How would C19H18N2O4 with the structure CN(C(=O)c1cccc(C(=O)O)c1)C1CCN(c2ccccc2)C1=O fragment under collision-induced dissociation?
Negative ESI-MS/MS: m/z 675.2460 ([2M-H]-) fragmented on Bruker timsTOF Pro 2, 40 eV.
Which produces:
134.061 5 C8H8NO-
236.072 12
275.119 2 C18H15N2O-
293.130 3 C18H17N2O2-
337.119 100 C19H17N2O4-
